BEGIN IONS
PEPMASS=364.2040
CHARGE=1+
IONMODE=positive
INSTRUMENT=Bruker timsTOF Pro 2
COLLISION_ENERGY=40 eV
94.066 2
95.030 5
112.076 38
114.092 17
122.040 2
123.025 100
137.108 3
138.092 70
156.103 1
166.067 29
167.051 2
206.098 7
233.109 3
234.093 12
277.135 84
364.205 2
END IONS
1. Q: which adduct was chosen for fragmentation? [M+H]+
2. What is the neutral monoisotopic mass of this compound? 363.1958
3. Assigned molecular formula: C19H26FN3O3
4. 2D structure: O=C(NCCN1CCOCC1)C1CCCN(C(=O)c2ccc(F)cc2)C1
